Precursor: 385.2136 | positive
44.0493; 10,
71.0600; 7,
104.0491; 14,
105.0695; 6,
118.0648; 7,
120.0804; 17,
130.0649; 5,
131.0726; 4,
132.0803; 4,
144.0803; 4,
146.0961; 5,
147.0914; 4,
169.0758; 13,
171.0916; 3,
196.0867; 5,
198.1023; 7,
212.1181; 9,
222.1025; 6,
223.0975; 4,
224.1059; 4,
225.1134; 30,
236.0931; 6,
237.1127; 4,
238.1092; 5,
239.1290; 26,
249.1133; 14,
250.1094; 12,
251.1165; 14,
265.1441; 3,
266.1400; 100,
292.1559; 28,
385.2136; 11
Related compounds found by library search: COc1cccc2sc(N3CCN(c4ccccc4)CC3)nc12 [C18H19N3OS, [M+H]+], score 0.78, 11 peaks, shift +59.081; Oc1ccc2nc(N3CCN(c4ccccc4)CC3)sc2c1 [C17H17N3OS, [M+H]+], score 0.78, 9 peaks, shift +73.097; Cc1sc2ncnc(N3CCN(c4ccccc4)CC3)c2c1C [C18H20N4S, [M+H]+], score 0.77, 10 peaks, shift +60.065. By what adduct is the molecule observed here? [M+H]+. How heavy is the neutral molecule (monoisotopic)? 384.2062. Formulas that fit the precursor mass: C23H24N6 (+0.2 ppm), C20H25FN6O (-2.8 ppm), C12H27ClF2N10 (-3.5 ppm), C17H34F2N2OS2 (-4.5 ppm), C11H28N8O7 (-4.6 ppm); 32 CHNOPSFCl formulas within 5 ppm. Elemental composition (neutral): C23H24N6. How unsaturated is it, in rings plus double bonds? 15. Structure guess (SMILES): Cc1ccc(C)c(-n2ncc3c(N4CCN(c5ccccc5)CC4)ncnc32)c1. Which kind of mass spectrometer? Orbitrap ID-X. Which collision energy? NCE 60%.
